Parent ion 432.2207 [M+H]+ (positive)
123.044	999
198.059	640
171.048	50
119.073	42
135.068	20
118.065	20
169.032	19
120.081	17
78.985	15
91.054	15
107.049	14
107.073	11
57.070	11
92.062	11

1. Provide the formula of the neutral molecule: C24H33NO4S
2. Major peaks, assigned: 198.059 C9H12NO2S+; 171.048 C8H11O2S+; 123.044 C7H7O2+
3. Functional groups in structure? sulfone, phenol, tertiary amine, benzene ring
4. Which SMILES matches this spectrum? CC(C)(C)Oc1cc(CCC(C)(C)N2Cc3ccc(S(C)(=O)=O)cc3C2)ccc1O
5. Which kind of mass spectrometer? Orbitrap ID-X
6. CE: NCE 60%
